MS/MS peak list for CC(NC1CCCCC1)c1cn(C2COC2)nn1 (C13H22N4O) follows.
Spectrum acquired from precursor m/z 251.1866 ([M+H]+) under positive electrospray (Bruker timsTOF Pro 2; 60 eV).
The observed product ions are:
93.058=100, 80.050=25, 92.050=20, 77.039=20, 78.035=20, 79.042=10, 67.043=7 <C4H5N+>, 67.056=6 <C5H7+>, 83.087=5 <C6H11+>, 68.051=5 <C4H6N+>, 65.040=4 <C5H5+>, 66.046=3 <C5H6+>, 70.041=3 <C2H4N3+>
Ion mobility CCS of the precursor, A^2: 165.9
